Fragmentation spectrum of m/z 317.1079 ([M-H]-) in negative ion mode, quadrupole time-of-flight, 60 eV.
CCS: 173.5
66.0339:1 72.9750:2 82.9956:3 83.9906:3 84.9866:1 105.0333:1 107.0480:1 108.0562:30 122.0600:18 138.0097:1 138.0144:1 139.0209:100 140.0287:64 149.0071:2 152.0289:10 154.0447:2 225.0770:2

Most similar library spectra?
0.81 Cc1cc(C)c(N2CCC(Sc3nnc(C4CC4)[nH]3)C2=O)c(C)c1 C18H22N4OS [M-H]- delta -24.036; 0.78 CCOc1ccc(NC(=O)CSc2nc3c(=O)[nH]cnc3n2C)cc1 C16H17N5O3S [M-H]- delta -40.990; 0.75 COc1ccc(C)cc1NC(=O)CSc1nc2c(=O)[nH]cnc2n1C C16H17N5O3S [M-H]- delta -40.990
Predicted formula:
C15H18N4O2S
Proposed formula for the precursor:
C15H17N4O2S-
Give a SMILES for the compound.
COc1cccc(CNC(=O)CSc2nnc(C3CC3)[nH]2)c1
